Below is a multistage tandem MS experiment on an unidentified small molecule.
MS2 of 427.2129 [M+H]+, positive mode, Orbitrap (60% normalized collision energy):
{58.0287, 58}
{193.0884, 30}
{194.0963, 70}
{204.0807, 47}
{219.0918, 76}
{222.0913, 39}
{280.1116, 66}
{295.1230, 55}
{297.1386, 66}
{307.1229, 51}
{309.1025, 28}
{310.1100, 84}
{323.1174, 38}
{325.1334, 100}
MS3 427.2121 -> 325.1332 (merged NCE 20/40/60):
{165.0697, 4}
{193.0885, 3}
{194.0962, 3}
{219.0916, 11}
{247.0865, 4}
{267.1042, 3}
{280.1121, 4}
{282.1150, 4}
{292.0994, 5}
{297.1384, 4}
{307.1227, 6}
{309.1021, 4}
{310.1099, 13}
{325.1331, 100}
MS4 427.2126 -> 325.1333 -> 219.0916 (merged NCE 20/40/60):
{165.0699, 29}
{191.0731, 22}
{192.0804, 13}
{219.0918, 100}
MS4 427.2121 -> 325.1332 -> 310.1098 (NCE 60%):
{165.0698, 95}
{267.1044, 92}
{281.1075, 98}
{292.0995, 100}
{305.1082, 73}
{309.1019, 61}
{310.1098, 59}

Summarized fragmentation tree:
C26H27N4O2+ -(C4H10N2O)-> C22H17N2O+ -(C7H6O)-> C15H11N2+
C26H27N4O2+ -(C4H10N2O)-> C22H17N2O+ -(CH3)-> C21H14N2O+
Q: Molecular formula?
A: C26H26N4O2
Q: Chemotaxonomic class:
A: Organoheterocyclic compounds > Indoles and derivatives > Indolecarboxylic acids and derivatives
Q: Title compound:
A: MEK inhibitor
Q: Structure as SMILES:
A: CNC(=O)c1ccc2c(C(=Nc3cccc(CN(C)C)c3)c3ccccc3)c(O)[nH]c2c1
